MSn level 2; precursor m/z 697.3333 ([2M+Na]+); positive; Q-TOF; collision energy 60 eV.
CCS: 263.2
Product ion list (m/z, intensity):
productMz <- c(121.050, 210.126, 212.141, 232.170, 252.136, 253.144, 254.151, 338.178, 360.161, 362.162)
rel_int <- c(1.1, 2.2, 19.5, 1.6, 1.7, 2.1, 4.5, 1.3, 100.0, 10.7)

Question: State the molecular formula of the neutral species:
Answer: C18H27NO3S
Question: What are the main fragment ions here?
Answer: 360.161 C18H27NNaO3S+; 254.151 C15H21NNaO+; 212.141 C13H19NNa+
Question: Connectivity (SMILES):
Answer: C(C)(C)S(=O)(=O)CC(=O)N1CCC(c2cc(C)ccc2C)CC1
